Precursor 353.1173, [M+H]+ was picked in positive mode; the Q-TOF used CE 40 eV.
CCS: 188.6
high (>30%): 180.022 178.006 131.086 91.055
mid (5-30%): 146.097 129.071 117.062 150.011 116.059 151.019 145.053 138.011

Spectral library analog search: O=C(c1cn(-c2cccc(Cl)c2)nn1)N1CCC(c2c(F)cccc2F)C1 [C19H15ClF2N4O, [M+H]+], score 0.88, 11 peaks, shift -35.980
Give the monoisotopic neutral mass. 352.1091
Formulas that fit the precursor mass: C13H18F6O4 (-2.6 ppm), C19H17ClN4O (+2.7 ppm), C18H17N4O2P (+3.2 ppm), C8H19ClF2N6O5 (+7.6 ppm); 102 CHNOPSFCl formulas within 10 ppm
Formula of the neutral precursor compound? C19H17ClN4O
Assign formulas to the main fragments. 146.097 C10H12N+, 131.086 C10H11+, 129.071 C10H9+, 91.055 C7H7+
Annotated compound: 1-(3-chlorophenyl)-4-(3-phenylpyrrolidine-1-carbonyl)-1H-1,2,3-triazole
Identify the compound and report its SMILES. O=C(c1cn(-c2cccc(Cl)c2)nn1)N1CCC(c2ccccc2)C1
